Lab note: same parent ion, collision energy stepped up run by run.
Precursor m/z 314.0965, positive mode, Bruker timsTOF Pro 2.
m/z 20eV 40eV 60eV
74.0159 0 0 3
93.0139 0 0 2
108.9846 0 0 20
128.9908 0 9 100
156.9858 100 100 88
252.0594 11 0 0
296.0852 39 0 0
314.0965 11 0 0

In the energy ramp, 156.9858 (C7H3ClFO+) starts as the base peak and 128.9908 (C6H3ClF+) ends as it.
Question: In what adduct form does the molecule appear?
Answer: [M+H]+
Question: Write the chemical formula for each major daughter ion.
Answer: 296.0852 C15H16ClFNO2+, 252.0594 C13H12ClFNO+, 156.9858 C7H3ClFO+, 128.9908 C6H3ClF+
Question: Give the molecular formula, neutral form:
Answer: C15H17ClFNO3
Question: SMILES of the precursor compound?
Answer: O=C(O)CCC1CCCN(C(=O)c2cc(Cl)ccc2F)C1
